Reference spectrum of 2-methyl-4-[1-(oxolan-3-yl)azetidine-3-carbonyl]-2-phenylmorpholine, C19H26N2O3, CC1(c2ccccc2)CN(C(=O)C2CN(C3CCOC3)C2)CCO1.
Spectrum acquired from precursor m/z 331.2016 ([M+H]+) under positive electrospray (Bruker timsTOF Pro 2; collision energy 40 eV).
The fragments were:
less abundant (5-30%): [214.123 [C14H16NO+]; 190.124 [C12H16NO+]; 177.115 [C11H15NO+]; 160.113 [C11H14N+]; 143.086 [C11H11+]; 135.081 [C9H11O+]; 98.060 [C5H8NO+]; 72.081 [C4H10N+]]
abundant (30-100%): [232.134 [C14H18NO2+]; 178.123 [C11H16NO+]; 100.076 [C5H10NO+]; 99.044 [C5H7O2+]]
